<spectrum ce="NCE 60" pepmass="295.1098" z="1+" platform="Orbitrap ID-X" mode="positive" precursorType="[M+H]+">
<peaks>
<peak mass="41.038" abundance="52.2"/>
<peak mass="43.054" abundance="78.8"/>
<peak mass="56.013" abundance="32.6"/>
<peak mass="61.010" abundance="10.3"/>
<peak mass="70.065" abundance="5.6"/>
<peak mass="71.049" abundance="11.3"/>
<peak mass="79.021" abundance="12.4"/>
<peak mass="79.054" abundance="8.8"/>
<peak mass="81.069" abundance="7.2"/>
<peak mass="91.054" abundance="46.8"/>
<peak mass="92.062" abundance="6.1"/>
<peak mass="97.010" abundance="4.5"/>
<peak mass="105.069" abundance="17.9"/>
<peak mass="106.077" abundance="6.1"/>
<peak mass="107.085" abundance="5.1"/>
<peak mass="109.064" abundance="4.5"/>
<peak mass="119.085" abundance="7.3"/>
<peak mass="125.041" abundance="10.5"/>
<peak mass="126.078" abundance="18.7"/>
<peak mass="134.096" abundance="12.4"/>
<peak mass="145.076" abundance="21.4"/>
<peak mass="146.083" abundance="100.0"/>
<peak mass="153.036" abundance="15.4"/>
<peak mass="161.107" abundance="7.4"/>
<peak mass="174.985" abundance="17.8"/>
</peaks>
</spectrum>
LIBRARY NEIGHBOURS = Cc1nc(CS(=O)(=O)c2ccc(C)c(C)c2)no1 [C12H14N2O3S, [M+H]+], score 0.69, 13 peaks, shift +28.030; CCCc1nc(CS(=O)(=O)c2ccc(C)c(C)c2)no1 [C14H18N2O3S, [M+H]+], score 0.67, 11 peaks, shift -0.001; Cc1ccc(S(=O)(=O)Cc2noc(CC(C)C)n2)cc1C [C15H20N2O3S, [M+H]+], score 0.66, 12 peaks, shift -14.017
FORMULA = C14H18N2O3S
FRAGMENTS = 153.036 C8H9OS+; 126.078 C6H10N2O+; 125.041 C7H9S+; 105.069 C8H9+; 92.062 C7H8+; 91.054 C7H7+; 43.054 C3H7+; 41.038 C3H5+
GROUPS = sulfone, benzene ring
SMILES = Cc1ccc(S(=O)(=O)Cc2noc(C(C)C)n2)cc1C
